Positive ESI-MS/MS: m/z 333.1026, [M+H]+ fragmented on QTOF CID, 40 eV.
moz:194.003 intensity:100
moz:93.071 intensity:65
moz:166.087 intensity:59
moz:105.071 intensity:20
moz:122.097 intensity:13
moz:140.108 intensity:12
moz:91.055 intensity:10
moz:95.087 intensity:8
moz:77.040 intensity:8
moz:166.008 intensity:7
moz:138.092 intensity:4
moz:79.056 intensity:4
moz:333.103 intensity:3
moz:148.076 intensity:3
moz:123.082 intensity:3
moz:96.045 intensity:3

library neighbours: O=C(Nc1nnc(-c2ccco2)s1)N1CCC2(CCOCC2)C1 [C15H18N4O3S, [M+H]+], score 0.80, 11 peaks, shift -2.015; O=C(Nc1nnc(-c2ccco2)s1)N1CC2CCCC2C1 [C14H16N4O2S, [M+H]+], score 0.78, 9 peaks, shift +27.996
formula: C15H16N4O3S
fragments: 194.003 C7H4N3O2S+; 166.087 C9H12NO2+; 122.097 C8H12N+; 105.071 C8H9+; 93.071 C7H9+
smiles: O=C(Nc1nnc(-c2ccco2)s1)N1CC2CC3CC2C1C3O
